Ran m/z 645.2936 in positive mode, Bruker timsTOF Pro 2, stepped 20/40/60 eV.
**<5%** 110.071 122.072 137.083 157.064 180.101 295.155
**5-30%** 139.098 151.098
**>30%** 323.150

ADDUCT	[2M+H]+
FRAGMENTS	323.150 C18H19N4O2+, 295.155 C17H19N4O+, 157.064 C11H9O+, 151.098 C7H11N4+, 139.098 C6H11N4+, 122.072 C6H8N3+
FORMULA	C18H18N4O2
RDBE	12
GROUPS	amide, benzene ring
SMILES	O=C(COc1ccc2ccccc2c1)NCc1nncn1C1CC1
NAME	N-[(4-cyclopropyl-4H-1,2,4-triazol-3-yl)methyl]-2-(naphthalen-2-yloxy)acetamide
